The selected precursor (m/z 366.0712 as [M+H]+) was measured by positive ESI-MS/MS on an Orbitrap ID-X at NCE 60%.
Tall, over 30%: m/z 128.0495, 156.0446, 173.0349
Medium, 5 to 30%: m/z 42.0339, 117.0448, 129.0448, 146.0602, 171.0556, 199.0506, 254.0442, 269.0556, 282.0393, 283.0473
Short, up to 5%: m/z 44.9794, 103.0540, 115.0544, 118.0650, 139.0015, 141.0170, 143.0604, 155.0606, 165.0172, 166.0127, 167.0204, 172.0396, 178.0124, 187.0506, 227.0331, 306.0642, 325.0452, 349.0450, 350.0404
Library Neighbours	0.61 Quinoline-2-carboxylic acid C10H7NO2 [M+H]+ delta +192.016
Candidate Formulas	C19H12FN3O2S (+1.4 ppm), C9H16ClF3N5O3P (+2.2 ppm), C18H11N3O6 (-2.4 ppm), C11H22ClFNO5PS (+2.8 ppm), C22H11N3OS (+4.5 ppm); 72 CHNOPSFCl formulas within 5 ppm
Formula	C19H12FN3O2S
Name	Afizagabar
Smiles	CC1=NN=C(c2cc3c(F)cccc3s2)c2cc3oc(=O)[nH]c3cc2C1
